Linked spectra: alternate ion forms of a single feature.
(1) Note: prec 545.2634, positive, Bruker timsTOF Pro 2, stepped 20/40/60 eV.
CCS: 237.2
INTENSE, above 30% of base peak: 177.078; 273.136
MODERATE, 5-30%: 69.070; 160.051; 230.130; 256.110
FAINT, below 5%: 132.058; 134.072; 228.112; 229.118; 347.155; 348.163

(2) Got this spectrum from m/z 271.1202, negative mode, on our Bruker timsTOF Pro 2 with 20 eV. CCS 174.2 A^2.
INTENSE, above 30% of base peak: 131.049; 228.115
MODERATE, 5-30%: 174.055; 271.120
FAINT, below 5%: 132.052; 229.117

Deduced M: 272.1281 from 545.2634 as [2M+H]+; 272.1275 from 271.1202 as [M-H]-.
Formula: C14H16N4O2
Fragments: from the [M-H]- precursor, 228.115 C13H14N3O-
Smiles: c1cc(NC(N)=O)ccc1-c1noc(C(C)C2CC2)n1
Name: {4-[5-(1-cyclopropylethyl)-1,2,4-oxadiazol-3-yl]phenyl}urea
